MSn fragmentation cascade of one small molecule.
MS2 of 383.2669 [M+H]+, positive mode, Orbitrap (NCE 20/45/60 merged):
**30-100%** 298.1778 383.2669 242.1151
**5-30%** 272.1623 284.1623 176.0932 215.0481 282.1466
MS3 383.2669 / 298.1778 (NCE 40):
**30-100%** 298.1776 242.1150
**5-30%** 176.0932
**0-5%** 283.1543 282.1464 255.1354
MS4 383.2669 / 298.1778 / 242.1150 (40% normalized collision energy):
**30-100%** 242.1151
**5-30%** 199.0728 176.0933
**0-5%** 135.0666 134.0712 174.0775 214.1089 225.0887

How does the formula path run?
C20H31N8+, minus C5H11N gives C15H20N7+, minus C4H8 gives C11H12N7+
What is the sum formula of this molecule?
C20H30N8
Compound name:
spastazoline
Which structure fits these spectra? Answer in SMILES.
CC(C)C1CN(c2nc(Nc3cc(C(C)(C)C)[nH]n3)c3cc[nH]c3n2)CCN1
